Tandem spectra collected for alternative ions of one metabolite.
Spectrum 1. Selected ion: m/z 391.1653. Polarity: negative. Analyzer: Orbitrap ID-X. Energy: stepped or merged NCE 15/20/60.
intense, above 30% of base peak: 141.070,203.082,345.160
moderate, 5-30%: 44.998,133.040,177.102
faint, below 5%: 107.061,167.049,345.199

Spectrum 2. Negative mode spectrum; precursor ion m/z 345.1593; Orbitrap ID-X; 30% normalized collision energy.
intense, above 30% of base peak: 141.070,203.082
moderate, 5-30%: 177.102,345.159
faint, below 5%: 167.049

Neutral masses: 346.1671 from 391.1653 as [M+HCOO]-; 346.1666 from 345.1593 as [M-H]-.
- Neutral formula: C22H22N2O2
- Label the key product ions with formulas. from the [M-H]- precursor, 203.082 C11H11N2O2-; 177.102 C10H13N2O-; 167.049 C12H7O-; 141.070 C11H9-
- Output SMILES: CC(C)C(=O)Nc1cccc(NC(=O)Cc2cccc3ccccc23)c1
